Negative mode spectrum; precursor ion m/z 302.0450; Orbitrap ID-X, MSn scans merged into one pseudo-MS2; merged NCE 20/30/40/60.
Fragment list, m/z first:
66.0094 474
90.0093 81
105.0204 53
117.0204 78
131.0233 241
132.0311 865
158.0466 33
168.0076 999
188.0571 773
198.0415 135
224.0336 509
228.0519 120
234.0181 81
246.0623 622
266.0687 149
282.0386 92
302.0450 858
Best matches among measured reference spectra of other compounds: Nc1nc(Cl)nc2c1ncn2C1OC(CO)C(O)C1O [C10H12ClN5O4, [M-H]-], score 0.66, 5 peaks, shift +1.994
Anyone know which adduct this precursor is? [M-H]-
Formulas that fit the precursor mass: C9H15ClFNO7 (+0.6 ppm), C13H9F4NO3 (+1.4 ppm), C9H11FN5O4P (-3.3 ppm), C10H11ClFN5O3 (-3.9 ppm), C11H14NO7P (+4.9 ppm); 30 CHNOPSFCl formulas within 5 ppm
Formula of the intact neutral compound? C10H11ClFN5O3
Precursor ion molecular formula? C10H10ClFN5O3-
Fragment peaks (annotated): 188.0571 C8H6N5O-, 168.0076 C5H3ClN5-, 132.0311 C5H2N5-
Identify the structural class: Purine 2-deoxyribonucleosides
What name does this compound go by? Clofarabine
Structure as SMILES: c12ncn(C3OC(CO)C(O)C3F)c1nc(Cl)nc2N
